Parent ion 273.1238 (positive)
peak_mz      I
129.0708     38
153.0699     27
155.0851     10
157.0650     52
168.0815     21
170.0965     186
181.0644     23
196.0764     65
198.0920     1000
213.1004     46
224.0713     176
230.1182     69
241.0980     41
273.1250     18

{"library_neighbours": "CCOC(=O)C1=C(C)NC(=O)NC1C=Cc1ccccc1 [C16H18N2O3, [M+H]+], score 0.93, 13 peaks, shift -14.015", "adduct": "[M+H]+", "neutral_mass": "272.1161", "formula": "C15H16N2O3", "fragments": "224.0713 C14H10NO2+; 198.0920 C13H12NO+; 170.0965 C12H12N+", "rdbe": "9", "class": "Organoheterocyclic compounds / Diazines", "groups": "ester; methoxy; urea; benzene ring", "smiles": "COC(=O)C1=C(C)NC(=O)NC1C=Cc1ccccc1", "instrument": "Bruker timsTOF Pro 2", "collision_energy": "20 eV", "ccs": "170.8"}
